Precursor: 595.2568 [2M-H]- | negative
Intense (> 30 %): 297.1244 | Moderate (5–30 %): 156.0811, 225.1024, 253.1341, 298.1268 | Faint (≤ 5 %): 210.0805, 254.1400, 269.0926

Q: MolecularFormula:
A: C17H18N2O3
Q: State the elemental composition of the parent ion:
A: C34H35N4O6-
Q: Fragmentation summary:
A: 297.1244 C17H17N2O3-, 269.0926 C15H13N2O3-, 253.1341 C16H17N2O-, 225.1024 C14H13N2O-, 156.0811 C11H10N-
Q: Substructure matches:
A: carboxylic acid, amide, benzene ring, pyridine
Q: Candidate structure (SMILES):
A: Cc1ccc2cc(C(=O)NC3(C(=O)O)CCC3)c(C)nc2c1
Q: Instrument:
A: Bruker timsTOF Pro 2
Q: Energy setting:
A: 40 eV
Q: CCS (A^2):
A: 242.9
